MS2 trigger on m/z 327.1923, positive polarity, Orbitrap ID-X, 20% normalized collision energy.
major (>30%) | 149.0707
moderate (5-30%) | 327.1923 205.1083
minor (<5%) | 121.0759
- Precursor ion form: [M+H]+
- What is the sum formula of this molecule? C17H22N6O
- Deduce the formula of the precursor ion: C17H23N6O+
- Fragmentation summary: 205.1083 C10H13N4O+; 149.0707 C8H9N2O+; 121.0759 C7H9N2+
- Structure, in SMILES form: Cn1ncc(C(=O)N2CCCC(c3ccnc(N)n3)C2)c1C1CC1
